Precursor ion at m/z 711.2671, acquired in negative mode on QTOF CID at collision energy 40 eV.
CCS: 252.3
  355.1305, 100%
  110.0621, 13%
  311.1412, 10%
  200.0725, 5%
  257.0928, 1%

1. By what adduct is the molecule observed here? [2M-H]-
2. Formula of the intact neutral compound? C19H20N2O5
3. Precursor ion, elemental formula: C38H39N4O10-
4. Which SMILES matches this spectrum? Cc1oc(CNC(=O)Cc2ccc(N3CCCC3=O)cc2)cc1C(=O)O
